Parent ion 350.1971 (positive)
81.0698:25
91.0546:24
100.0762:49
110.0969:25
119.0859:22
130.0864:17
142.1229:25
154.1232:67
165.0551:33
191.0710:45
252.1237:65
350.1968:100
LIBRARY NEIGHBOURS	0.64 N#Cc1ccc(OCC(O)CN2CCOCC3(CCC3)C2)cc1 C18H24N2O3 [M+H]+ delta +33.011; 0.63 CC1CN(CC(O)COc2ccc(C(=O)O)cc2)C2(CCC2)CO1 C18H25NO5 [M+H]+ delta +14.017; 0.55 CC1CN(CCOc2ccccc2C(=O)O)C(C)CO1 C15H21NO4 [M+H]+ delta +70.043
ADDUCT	[M+H]+
FORMULA	C19H27NO5
DIAGNOSTIC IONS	100.0762 = methylene-morpholinium
GROUPS	ester, alcohol, methoxy, tertiary amine, benzene ring, morpholine
SMILES	COC(=O)c1ccc(OCC(O)CN2CCOC3CCCCC32)cc1
INSTRUMENT	Bruker timsTOF Pro 2
COLLISION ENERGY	40 eV
CCS	188.2
